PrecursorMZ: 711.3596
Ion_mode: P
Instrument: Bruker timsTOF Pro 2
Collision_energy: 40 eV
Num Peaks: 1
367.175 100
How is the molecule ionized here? [2M+Na]+. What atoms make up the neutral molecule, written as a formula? C18H24N4O3. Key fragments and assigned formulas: 367.175 C18H24N4NaO3+.
